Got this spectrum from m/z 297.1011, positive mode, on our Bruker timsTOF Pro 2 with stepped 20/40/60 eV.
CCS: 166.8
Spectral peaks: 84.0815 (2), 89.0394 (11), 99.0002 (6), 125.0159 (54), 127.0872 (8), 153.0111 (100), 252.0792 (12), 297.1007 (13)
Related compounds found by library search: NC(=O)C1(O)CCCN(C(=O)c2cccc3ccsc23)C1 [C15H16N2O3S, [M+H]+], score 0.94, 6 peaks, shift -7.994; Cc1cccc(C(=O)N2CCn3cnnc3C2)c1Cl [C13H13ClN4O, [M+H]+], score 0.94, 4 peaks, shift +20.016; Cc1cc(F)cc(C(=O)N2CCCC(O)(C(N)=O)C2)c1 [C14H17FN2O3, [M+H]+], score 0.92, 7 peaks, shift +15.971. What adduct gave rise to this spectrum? [M+H]+. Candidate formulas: C13H9FN8 (+1.4 ppm), C12H22ClO4P (-2.0 ppm), C14H17ClN2O3 (+3.6 ppm), C9H17FN4O4S (-5.5 ppm), C11H18ClF5O (-9.5 ppm); 41 CHNOPSFCl formulas within 10 ppm. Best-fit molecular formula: C14H17ClN2O3. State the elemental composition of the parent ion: C14H18ClN2O3+. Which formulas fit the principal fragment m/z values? 252.0792 C13H15ClNO2+; 153.0111 C8H6ClO+; 127.0872 C6H11N2O+; 125.0159 C7H6Cl+; 89.0394 C7H5+. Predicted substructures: amide, alcohol, benzene ring, piperidine, aryl chloride. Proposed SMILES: Cc1cc(C(=O)N2CCCC(O)(C(N)=O)C2)ccc1Cl.
